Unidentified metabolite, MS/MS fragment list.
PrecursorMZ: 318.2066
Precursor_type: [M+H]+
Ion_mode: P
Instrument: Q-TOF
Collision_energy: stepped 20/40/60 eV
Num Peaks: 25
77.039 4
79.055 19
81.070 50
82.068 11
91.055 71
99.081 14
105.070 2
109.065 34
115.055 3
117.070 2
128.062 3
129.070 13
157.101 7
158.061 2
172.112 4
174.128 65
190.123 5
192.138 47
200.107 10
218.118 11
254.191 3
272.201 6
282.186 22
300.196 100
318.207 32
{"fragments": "300.196 C19H26NO2+; 282.186 C19H24NO+; 192.138 C12H18NO+; 174.128 C12H16N+; 109.065 C7H9O+; 91.055 C7H7+; 81.070 C6H9+; 79.055 C6H7+", "neutral_losses": "H2O (water) to 300.196; H4O2 (two waters) to 282.186", "formula": "C19H27NO3", "groups": "amide, alcohol, benzene ring, piperidine", "smiles": "C1(O)(C(=O)N2CCCC(CO)(c3ccccc3)C2)CCCCC1", "name": "1-[3-(hydroxymethyl)-3-phenylpiperidine-1-carbonyl]cyclohexan-1-ol"}
